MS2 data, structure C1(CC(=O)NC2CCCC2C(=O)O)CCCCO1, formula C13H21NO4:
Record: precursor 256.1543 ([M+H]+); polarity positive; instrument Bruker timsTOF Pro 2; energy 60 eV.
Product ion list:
67.0545 8 C5H7+
77.0382 3 C6H5+
79.0542 13 C6H7+
81.0699 8 C6H9+
84.0809 14 C5H10N+
85.0650 49 C5H9O+
95.0496 100 C6H7O+
112.0759 12 C6H10NO+
